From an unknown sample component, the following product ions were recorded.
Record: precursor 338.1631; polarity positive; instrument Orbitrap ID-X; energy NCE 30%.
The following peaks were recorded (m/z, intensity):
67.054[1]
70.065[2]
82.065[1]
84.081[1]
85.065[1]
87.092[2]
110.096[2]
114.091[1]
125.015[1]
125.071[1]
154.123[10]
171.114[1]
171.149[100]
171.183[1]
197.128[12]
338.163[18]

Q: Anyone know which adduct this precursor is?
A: [M+H]+
Q: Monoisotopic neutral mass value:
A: 337.1557
Q: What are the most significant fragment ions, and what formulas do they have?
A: 197.128 C10H17N2O2+; 171.149 C9H19N2O+; 154.123 C9H16NO+
Q: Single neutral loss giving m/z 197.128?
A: C7H8ClN
Q: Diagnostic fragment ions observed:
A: 70.065 = pyrrolinium (proline/pyrrolidine immonium)
Q: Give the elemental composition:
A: C17H24ClN3O2
Q: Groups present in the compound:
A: tertiary amine, urea, benzene ring, pyrrolidine, aryl chloride
Q: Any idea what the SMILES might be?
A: O=C(NCc1ccc(Cl)cc1)NC1CCN(C2CCOCC2)C1
